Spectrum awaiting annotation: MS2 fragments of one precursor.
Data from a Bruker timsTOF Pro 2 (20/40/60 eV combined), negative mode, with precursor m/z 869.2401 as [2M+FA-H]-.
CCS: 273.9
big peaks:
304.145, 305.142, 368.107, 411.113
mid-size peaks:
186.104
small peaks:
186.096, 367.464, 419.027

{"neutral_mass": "412.1205", "precursor_ion": "C41H41N8O10S2-", "fragments": "411.113 C20H19N4O4S-; 368.107 C19H18N3O3S-; 186.104 C11H12N3-", "formula": "C20H20N4O4S", "rdbe": "13", "groups": "amide; sulfone; benzene ring; pyrazole", "smiles": "Cc1cc(C)n(-c2cccc(NC(=O)c3ccc(S(=O)(=O)CC(N)=O)cc3)c2)n1"}
